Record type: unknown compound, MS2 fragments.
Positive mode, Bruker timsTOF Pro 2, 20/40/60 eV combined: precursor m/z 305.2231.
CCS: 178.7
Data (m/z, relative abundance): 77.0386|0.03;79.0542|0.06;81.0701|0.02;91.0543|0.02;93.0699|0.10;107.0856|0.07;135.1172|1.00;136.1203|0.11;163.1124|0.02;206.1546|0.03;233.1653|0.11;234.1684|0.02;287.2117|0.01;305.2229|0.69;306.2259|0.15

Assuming [M+H-H2O]+, what neutral mass results? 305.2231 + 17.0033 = 322.2264 Da.
Candidates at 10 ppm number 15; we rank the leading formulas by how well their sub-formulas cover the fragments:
C18H30N2O3 +2.3 ppm, 84%
C12H31N6O2P +5.5 ppm, 80%
C11H27FN8O2 +7.1 ppm, 80%
Preferred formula C18H30N2O3 -- +2.3 ppm, RDBE 5, strongest fragment support.
Formulas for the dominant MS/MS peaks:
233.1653 C14H21N2O+, loss of C4H8O
135.1172 C10H15+, loss of C8H14N2O2
107.0856 C8H11+, loss of C10H18N2O2
93.0699 C7H9+, loss of C11H20N2O2
79.0542 C6H7+, loss of C12H22N2O2
For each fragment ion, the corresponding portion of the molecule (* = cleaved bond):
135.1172 *C12CC3CC(CC(C3)C1)C2
Assigned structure CC(NC(=O)C12CC3CC(CC(C3)C1)C2)C(=O)NC(C)(C)CO; molecular formula C18H30N2O3.
